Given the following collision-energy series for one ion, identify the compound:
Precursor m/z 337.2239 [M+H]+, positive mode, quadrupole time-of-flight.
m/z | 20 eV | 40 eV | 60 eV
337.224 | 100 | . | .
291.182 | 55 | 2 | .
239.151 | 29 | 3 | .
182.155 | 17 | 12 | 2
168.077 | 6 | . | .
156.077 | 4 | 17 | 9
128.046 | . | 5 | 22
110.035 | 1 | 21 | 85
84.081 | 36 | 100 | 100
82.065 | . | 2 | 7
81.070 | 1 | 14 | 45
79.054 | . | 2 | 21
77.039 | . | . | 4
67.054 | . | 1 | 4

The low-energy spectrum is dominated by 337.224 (C17H29N4O3+), the high-energy spectrum by 84.081 (C5H10N+).
FRAGMENTS: 291.182 C15H23N4O2+, 239.151 C11H19N4O2+, 182.155 C11H20NO+, 156.077 C6H10N3O2+, 128.046 C4H6N3O2+, 110.035 C4H4N3O+, 84.081 C5H10N+, 81.070 C6H9+
FORMULA: C17H28N4O3
SMILES: CCOC(=O)c1cnn(C2CCN(C(=O)CCC(C)C)CC2)c1N
